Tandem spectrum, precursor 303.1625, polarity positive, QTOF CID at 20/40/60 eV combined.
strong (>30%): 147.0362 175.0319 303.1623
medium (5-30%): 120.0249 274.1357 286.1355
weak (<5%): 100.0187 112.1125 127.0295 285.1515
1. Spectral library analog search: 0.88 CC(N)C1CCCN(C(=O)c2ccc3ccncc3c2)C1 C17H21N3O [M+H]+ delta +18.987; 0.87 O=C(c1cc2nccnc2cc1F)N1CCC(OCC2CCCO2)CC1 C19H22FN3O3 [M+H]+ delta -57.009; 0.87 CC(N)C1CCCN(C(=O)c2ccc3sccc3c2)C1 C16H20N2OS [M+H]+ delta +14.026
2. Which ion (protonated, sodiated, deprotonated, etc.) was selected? [M+H]+
3. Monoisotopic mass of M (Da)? 302.1543
4. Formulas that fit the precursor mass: C8H21ClF2N8 (+2.1 ppm), C16H19FN4O (+3.1 ppm), C8H23FN6O3S (+5.2 ppm), C19H18N4 (+6.9 ppm), C9H16F2N10 (+8.2 ppm); 22 CHNOPSFCl formulas within 10 ppm
5. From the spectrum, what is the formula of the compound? C16H19FN4O
6. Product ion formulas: 286.1355 C16H17FN3O+, 274.1357 C15H17FN3O+, 175.0319 C9H4FN2O+, 147.0362 C8H4FN2+
7. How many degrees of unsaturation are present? 9
8. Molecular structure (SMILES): CC(N)C1CCCN(C(=O)c2cc(F)cc3nccnc23)C1
